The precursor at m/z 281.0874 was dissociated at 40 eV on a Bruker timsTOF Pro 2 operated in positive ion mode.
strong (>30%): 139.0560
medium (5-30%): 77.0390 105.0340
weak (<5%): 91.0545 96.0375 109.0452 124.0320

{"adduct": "[M+H]+", "formula": "C12H13FN4OS", "smiles": "COc1ccc(CSc2nc(N)cc(N)n2)cc1F", "name": "2-{[(3-fluoro-4-methoxyphenyl)methyl]sulfanyl}pyrimidine-4,6-diamine"}
